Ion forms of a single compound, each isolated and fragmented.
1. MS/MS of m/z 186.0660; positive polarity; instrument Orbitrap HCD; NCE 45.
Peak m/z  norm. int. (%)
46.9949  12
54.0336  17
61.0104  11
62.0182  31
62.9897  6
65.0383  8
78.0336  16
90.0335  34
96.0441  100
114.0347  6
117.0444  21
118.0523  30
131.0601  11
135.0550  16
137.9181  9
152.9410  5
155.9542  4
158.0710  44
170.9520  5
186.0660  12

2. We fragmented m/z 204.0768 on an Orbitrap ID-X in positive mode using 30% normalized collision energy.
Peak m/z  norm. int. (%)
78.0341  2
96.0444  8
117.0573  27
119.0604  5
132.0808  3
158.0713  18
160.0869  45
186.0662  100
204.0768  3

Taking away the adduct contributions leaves 203.0693 from 186.0660 as [M+H-H2O]+, 203.0695 from 204.0768 as [M+H]+.
{"formula": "C10H9N3O2", "fragments": "from the [M+H]+ precursor, 186.0662 C10H8N3O+, 160.0869 C9H10N3+, 158.0713 C9H8N3+", "smiles": "Cc1cc(C(=O)O)nn1-c1ccccn1"}
